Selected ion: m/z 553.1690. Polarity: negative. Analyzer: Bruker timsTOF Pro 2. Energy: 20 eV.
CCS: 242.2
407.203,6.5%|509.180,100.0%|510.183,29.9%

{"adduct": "[2M-H]-", "neutral_mass": "277.0885", "formula": "C13H15N3O2S", "precursor_ion": "C26H29N6O4S2-"}
